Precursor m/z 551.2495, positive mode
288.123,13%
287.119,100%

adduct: [2M+Na]+
formula: C14H20N2OS
fragments: 287.119 C14H20N2NaOS+
instrument: Bruker timsTOF Pro 2
collision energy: 40 eV
ccs: 231.8
